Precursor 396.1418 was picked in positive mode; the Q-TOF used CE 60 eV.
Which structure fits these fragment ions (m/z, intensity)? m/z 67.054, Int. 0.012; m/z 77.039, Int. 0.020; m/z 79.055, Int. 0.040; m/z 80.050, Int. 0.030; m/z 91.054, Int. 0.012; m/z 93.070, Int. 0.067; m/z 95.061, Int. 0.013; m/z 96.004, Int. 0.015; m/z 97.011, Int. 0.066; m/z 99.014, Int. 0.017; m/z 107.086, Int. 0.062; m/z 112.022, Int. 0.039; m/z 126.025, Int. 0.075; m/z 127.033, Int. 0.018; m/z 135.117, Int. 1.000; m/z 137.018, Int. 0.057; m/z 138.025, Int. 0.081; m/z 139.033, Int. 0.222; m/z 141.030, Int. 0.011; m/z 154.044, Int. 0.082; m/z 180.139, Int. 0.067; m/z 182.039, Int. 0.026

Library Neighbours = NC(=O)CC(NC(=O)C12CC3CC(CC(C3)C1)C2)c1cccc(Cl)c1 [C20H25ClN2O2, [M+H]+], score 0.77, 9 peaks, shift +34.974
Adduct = [M+H]+
Formula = C18H25N3O3S2
Fragments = 154.044 C6H8N3S+; 139.033 C6H7N2S+; 138.025 C6H6N2S+; 135.117 C10H15+; 126.025 C5H6N2S+
Smiles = CS(=O)(=O)Nc1nc2c(s1)CN(C(=O)C13CC4CC(CC(C4)C1)C3)CC2
